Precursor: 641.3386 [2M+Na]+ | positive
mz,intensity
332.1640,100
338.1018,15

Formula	C17H24FNO3
Instrument	Bruker timsTOF Pro 2
Collision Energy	20 eV
Ccs	249.6
